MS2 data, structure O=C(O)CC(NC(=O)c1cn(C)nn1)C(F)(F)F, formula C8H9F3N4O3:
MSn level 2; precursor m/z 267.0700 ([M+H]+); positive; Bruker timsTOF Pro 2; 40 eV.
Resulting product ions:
68.9968	10
69.0454	10
72.0444	7
82.0296	39
82.0530	13
95.0110	29
96.0685	4
98.0206	5
99.0550	7
110.0350	100
116.0313	8
122.0220	9
123.0053	37
124.0372	6
131.0421	15
136.0370	6
140.0321	11
150.0168	9
151.0480	19
152.0319	5
Collision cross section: 151.7
